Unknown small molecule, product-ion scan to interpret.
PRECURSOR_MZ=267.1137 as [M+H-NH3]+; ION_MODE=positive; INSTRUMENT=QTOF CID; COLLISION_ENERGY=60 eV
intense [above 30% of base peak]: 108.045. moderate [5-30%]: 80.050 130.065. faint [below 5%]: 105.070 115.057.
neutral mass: 283.1321
precursor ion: C16H15N2O2+
fragments: 130.065 C9H8N+; 108.045 C6H6NO+; 80.050 C5H6N+
formula: C16H17N3O2
rdbe: 10
groups: amide, benzene ring
smiles: Cc1[nH]ccc1C(=O)N1Cc2ccccc2CC1C(N)=O
